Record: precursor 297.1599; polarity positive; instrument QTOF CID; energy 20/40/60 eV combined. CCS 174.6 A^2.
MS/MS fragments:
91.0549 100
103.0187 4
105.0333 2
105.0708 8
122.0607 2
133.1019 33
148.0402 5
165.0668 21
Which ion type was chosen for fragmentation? [M+H]+. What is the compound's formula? C18H20N2O2. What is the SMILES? CC(C)C(NC(=O)c1ccc(C(N)=O)cc1)c1ccccc1.
